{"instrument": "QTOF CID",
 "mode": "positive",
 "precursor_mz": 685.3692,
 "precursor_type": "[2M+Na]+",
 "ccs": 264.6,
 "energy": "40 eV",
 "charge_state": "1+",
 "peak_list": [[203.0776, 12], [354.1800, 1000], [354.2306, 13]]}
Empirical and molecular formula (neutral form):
C18H25N3O3
Composition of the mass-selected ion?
C36H50N6NaO6+
